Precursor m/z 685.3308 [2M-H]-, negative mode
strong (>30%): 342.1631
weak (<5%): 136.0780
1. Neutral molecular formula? C19H22FN3O2
2. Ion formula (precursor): C38H43F2N6O4-
3. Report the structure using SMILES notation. CCCc1cc(C(=O)NC2CCN(c3ccccc3F)C2)cc(=O)[nH]1
4. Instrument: Bruker timsTOF Pro 2
5. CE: 40 eV
6. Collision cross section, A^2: 267.4
